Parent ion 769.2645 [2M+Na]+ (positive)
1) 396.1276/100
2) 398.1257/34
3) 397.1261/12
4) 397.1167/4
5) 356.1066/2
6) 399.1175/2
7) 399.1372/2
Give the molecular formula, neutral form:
C17H22ClF2N3O2
MS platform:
Bruker timsTOF Pro 2
Which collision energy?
40 eV
CCS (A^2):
265.2
